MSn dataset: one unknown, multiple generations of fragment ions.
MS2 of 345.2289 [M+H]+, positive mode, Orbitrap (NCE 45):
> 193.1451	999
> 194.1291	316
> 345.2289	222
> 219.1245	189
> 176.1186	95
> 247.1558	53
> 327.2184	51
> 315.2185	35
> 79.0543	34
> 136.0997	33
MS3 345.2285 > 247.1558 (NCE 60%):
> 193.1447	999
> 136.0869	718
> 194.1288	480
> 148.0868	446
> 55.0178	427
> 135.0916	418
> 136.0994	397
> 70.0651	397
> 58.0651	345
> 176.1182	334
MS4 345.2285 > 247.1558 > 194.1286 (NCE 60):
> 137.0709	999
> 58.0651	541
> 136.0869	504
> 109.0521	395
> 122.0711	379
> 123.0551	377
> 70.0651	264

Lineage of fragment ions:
C19H29N4O2+ -(C6H10O)-> C13H19N4O+ -(C3H3N)-> C10H16N3O+
Suggest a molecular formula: C19H28N4O2. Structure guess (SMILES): CN1CCN(c2ccnc(NC(=O)C3CC3C3CCOCC3)c2)CC1. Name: rac-(1R,2S)-N-[4-(4-methylpiperazin-1-yl)pyridin-2-yl]-2-(oxan-4-yl)cyclopropane-1-carboxamide.
